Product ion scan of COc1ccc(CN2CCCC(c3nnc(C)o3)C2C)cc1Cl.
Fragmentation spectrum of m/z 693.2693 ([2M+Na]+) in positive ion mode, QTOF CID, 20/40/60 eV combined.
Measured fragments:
msms:
  358.1288: 100
